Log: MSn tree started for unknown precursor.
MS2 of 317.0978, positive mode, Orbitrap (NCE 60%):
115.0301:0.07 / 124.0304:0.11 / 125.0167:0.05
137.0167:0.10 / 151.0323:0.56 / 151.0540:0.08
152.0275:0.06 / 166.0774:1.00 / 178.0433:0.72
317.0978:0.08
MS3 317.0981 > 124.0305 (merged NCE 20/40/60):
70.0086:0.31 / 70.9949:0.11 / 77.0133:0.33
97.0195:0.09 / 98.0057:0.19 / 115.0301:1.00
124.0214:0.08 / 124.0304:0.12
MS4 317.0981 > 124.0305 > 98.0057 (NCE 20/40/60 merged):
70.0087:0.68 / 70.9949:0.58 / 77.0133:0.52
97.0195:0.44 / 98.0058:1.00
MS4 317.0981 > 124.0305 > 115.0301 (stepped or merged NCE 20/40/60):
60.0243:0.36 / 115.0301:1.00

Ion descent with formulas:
C14H14FN6S+ -(C9H11N3S)-> C5H3FN3+
Adduct	[M+H]+
Formula	C14H13FN6S
Smiles	c1cncc2nc(N3CCN(c4ncc(F)cn4)CC3)sc12
